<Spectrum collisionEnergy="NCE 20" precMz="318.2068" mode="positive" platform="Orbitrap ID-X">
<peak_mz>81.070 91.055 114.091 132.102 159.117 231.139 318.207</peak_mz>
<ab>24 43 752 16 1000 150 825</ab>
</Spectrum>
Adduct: [M+H]+
Precursor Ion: C19H28NO3+
Neutral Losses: C4H9NO (morpholine) to 231.139
Formula: C19H27NO3
Smiles: O=C(OCCN1CCOCC1)C1(c2ccccc2)CCCCC1
